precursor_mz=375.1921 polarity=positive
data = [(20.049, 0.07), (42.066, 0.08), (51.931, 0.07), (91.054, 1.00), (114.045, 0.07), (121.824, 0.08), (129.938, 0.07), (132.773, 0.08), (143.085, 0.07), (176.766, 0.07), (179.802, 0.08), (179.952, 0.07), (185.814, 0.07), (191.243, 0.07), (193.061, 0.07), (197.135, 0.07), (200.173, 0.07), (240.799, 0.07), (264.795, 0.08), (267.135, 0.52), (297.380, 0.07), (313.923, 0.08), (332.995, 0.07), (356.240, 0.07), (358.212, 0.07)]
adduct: [M+H]+
formula: C20H26N2O5
smiles: O=C(O)CCN(C(=O)C1CC(=O)N(Cc2ccccc2)C1)C1CCOCC1
name: 3-[1-(1-benzyl-5-oxopyrrolidin-3-yl)-N-(oxan-4-yl)formamido]propanoic acid
instrument: Bruker timsTOF Pro 2
collision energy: stepped 20/40/60 eV
ccs: 210.7
